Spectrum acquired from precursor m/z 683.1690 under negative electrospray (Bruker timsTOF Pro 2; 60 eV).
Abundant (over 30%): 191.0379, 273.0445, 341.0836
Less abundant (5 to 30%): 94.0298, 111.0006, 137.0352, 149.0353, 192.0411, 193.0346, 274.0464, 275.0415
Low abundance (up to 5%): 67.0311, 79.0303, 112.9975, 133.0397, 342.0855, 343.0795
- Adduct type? [2M-H]-
- Anyone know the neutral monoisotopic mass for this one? 342.0884
- State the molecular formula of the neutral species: C17H15ClN4O2
- What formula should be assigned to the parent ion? C34H29Cl2N8O4-
- Give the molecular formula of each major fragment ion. 273.0445 C14H10ClN2O2-; 191.0379 C10H8ClN2-; 149.0353 C7H5N2O2-; 111.0006 C6H4Cl-; 94.0298 C5H4NO-
- Tentative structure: c1cc(Cl)ccc1C(CNC(=O)c1cc[nH]c(=O)c1)n1ccnc1
